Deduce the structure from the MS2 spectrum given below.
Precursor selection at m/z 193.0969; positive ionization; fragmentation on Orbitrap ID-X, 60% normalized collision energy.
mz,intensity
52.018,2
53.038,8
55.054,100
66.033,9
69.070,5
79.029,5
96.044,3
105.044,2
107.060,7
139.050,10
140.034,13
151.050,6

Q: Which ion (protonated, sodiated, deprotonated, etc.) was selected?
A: [M+H]+
Q: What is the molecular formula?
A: C10H12N2O2
Q: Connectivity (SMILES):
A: O=C(O)c1ccnc(NC2CCC2)c1
